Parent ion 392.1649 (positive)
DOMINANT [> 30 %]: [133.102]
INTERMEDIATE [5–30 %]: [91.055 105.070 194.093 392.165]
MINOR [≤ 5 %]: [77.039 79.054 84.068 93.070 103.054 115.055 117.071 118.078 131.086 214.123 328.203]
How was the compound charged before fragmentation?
[M+H]+
From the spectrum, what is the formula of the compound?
C19H25N3O4S
What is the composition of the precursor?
C19H26N3O4S+
Proposed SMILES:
c1(C)cc(C)c(C)c(S(=O)(=O)N2CCN(C(=O)c3cc(C)no3)CC2)c1C
Instrument:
Bruker timsTOF Pro 2
Collision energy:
stepped 20/40/60 eV
CCS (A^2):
192.6
